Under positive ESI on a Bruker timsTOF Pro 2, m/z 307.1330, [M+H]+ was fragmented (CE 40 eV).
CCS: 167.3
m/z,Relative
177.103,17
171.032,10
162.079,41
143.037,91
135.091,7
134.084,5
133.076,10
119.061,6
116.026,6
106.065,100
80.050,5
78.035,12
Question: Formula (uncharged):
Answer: C15H19ClN4O
Question: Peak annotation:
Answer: 177.103 C10H13N2O+; 171.032 C7H8ClN2O+; 143.037 C6H8ClN2+; 135.091 C8H11N2+; 133.076 C8H9N2+; 119.061 C7H7N2+; 106.065 C7H8N+; 78.035 C5H4N+
Question: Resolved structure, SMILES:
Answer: O=C(Cn1nc(C)c(Cl)c1C)N(C)C(C)c1ccccn1
